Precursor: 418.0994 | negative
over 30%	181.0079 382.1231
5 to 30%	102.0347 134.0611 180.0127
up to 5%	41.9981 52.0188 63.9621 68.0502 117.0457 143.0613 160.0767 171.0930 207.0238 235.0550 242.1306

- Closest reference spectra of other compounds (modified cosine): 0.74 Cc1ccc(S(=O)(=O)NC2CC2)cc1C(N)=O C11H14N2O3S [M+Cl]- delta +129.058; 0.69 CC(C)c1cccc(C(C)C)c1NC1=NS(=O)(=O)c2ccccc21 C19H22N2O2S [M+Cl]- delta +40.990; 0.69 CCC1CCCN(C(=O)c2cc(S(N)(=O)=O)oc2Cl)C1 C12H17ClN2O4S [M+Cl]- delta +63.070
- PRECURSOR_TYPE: [M+Cl]-
- Mass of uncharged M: 383.1304
- Elemental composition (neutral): C20H21N3O3S
- Which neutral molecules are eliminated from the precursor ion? ClH (hydrogen chloride) to 382.1231
- Connectivity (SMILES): Cc1ccc(C(=O)N2CCC(N=C3NS(=O)(=O)c4ccccc43)CC2)cc1
- Instrument: Orbitrap ID-X
- Which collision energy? merged NCE 15/20/60
